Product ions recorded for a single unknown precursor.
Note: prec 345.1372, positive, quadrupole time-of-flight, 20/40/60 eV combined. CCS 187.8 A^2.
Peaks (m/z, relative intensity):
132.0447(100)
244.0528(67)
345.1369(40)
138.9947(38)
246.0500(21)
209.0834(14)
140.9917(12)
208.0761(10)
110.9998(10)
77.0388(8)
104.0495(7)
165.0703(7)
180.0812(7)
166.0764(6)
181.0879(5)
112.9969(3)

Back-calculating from [M+H]+, 345.1372 - 1.0073 yields a neutral mass of 344.1299 Da.
Formula: C19H21ClN2O2, +2.2 ppm, RDBE 10 (one of 72 candidates at 10 ppm).
How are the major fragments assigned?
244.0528 C14H11ClNO+, loss of C5H11NO
208.0761 C14H10NO+, loss of C5H12ClNO
138.9947 C7H4ClO+, loss of C12H18N2O
132.0447 C8H6NO+, loss of C11H16ClNO
110.9998 C6H4Cl+, loss of C13H18N2O2
The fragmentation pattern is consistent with O=C(Nc1cccc(CNC2CCCOC2)c1)c1ccccc1Cl, formula C19H21ClN2O2.
The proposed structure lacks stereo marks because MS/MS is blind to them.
